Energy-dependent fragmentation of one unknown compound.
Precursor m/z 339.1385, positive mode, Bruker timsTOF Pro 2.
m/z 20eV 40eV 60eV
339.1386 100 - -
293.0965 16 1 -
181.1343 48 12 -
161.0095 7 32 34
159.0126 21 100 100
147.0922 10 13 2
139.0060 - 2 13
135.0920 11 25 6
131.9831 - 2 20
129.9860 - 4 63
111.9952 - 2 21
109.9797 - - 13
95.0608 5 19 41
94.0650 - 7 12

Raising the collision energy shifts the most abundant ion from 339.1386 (C16H21ClFN4O+) to 159.0126 (C6H5ClFN2+).
Adduct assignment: [M+H]+
Major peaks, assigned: 293.0965 C14H15ClFN4+, 181.1343 C10H17N2O+, 159.0126 C6H5ClFN2+, 147.0922 C9H11N2+, 139.0060 C6H4ClN2+, 135.0920 C8H11N2+, 129.9860 C5H2ClFN+, 111.9952 C5H3ClN+
Give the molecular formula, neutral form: C16H20ClFN4O
Give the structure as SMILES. c1nc(N2CC(COCC)C(c3cnn(C)c3)C2)c(F)cc1Cl
Molecule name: 5-chloro-2-[(3S,4R)-3-(ethoxymethyl)-4-(1-methyl-1H-pyrazol-4-yl)pyrrolidin-1-yl]-3-fluoropyridine
